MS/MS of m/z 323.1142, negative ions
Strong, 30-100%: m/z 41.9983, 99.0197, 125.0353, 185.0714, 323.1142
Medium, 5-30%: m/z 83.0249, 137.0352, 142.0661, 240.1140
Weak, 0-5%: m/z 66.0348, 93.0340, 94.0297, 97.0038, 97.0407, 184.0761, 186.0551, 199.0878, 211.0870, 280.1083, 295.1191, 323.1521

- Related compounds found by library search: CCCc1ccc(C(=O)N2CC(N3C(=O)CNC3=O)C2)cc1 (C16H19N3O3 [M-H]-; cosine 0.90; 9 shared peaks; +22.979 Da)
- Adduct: [M-H]-
- Monoisotopic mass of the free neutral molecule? 324.1222
- Formulas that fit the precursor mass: C9H20N6O5S (-0.3 ppm), C12H16F4N4O2 (+1.7 ppm), C17H16N4O3 (-2.4 ppm), C10H21FN6OS2 (+3.8 ppm); 27 CHNOPSFCl formulas within 5 ppm
- What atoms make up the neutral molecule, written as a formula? C17H16N4O3
- What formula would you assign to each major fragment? 185.0714 C11H9N2O-; 125.0353 C5H5N2O2-; 99.0197 C3H3N2O2-; 83.0249 C3H3N2O-; 41.9983 CNO-
- Key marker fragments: 41.9983 = cyanate
- Present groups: amide; imide; urea; benzene ring
- Inferred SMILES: O=C(c1ccc(-n2cccc2)cc1)N1CC(N2C(=O)CNC2=O)C1
- MS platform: Orbitrap ID-X, MSn scans merged into one pseudo-MS2
- Energy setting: NCE 20/30/40/60 merged
